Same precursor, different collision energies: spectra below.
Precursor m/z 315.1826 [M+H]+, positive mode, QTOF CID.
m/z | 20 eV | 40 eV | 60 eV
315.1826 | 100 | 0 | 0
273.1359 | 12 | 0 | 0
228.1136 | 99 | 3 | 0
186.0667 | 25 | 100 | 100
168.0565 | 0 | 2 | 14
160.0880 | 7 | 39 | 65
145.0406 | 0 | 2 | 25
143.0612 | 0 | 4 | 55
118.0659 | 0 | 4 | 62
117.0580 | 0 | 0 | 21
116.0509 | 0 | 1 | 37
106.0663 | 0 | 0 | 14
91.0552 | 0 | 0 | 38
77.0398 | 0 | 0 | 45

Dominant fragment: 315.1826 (C17H23N4O2+) at low energy, 186.0667 (C10H8N3O+) at high energy.
Which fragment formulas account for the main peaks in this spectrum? 273.1359 C14H17N4O2+, 228.1136 C13H14N3O+, 186.0667 C10H8N3O+, 168.0565 C10H6N3+, 160.0880 C9H10N3+, 143.0612 C9H7N2+, 77.0398 C6H5+. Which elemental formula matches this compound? C17H22N4O2. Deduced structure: CC(C)n1nc(-c2ccccc2)cc1NC(=O)NC1(CO)CC1.
